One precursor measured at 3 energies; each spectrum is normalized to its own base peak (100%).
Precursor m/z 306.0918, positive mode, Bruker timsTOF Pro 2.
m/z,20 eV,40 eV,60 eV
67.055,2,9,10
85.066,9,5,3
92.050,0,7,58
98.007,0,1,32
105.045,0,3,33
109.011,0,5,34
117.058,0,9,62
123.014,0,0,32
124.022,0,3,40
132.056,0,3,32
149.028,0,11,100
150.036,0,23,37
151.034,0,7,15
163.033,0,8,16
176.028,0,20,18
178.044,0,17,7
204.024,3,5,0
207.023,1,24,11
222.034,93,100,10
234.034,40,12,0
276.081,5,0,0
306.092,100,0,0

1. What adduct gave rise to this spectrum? [M+H]+
2. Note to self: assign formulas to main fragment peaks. 234.034 C10H8N3O2S+; 222.034 C9H8N3O2S+; 178.044 C8H8N3S+; 176.028 C8H6N3S+; 117.058 C8H7N+; 105.045 C6H5N2+; 92.050 C6H6N+
3. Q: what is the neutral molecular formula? C14H15N3O3S
4. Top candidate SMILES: O=C(O)c1cnc(C=Cc2ccnn2C2CCOCC2)s1
5. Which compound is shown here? 2-{2-[1-(oxan-4-yl)-1H-pyrazol-5-yl]ethenyl}-1,3-thiazole-5-carboxylic acid
